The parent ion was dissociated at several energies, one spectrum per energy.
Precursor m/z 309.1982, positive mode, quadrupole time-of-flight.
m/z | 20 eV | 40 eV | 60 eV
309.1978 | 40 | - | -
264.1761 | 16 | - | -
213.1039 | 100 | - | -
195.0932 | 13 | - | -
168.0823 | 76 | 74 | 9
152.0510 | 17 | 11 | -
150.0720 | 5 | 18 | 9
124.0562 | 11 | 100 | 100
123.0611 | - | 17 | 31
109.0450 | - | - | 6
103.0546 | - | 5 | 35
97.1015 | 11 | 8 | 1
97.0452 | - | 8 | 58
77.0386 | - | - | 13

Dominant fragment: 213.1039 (C10H14FN2O2+) at low energy, 124.0562 (C7H7FN+) at high energy.
Question: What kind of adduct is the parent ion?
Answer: [M+H]+
Question: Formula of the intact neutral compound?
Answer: C17H25FN2O2
Question: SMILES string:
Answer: CC1CCCCC1OCCNC(C(N)=O)c1ccc(F)cc1
